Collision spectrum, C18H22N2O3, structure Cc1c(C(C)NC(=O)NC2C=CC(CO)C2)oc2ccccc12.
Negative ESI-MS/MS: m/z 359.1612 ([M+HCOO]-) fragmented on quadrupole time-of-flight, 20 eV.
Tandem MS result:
strong (>30%): 174.0924 [C11H12NO-] 313.1565 [C18H21N2O3-]
medium (5-30%): 200.0732 [C12H10NO2-] 285.1730 359.1619
weak (<5%): 133.0667 [C9H9O-] 193.0960
CCS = 190.8
